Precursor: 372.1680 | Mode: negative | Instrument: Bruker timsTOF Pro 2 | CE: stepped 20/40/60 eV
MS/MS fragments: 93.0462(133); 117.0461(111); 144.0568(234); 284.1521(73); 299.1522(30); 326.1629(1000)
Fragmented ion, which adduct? [M+HCOO]-. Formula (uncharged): C17H21N5O2. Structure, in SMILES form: CC(=O)N1CCC(NC(=O)c2cnn(-c3ccncc3)c2)CC1C. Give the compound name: N-(1-acetyl-2-methylpiperidin-4-yl)-1-(pyridin-4-yl)-1H-pyrazole-4-carboxamide.
